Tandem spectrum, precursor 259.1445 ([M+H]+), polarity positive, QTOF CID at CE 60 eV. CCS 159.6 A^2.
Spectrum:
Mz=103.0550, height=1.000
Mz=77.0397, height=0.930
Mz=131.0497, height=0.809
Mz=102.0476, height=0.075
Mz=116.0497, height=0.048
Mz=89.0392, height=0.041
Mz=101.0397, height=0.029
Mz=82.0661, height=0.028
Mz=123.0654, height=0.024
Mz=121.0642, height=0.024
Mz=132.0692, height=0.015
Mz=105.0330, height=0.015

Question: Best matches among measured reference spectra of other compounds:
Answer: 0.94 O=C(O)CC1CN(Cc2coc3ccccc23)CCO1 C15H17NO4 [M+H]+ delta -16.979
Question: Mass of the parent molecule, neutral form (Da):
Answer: 258.1368
Question: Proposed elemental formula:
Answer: C15H18N2O2
Question: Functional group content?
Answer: amide; tertiary amine; benzene ring; pyrrolidine; furan
Question: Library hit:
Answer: (3S,4S)-1-[(1-benzofuran-3-yl)methyl]-4-methylpyrrolidine-3-carboxamide
Question: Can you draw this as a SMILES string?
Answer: CC1CN(Cc2coc3ccccc23)CC1C(N)=O
